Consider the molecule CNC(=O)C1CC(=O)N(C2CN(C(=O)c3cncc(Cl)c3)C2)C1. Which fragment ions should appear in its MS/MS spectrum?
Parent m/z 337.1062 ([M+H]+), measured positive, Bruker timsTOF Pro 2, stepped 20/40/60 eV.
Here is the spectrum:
[111.9951, 90]
[126.0552, 100]
[139.9903, 92]
[155.0818, 42]
[181.0975, 92]
[195.0320, 52]
[199.1083, 83]
[337.1069, 88]
